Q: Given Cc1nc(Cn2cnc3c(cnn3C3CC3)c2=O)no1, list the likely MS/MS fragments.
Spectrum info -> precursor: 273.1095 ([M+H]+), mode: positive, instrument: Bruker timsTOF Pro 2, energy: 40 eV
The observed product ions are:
above 30% of base peak: 149.0461 [C6H5N4O+], 137.0461 [C5H5N4O+], 120.0197 [C5H2N3O+], 177.0770 [C8H9N4O+], 150.0664, 233.0779 [C9H9N6O2+], 134.0716, 159.0666 [C8H7N4+]
